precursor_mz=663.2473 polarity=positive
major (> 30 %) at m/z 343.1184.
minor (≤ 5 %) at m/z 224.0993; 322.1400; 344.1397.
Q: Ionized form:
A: [2M+Na]+
Q: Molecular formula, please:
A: C15H17FN4O3
Q: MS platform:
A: Bruker timsTOF Pro 2
Q: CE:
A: 20 eV
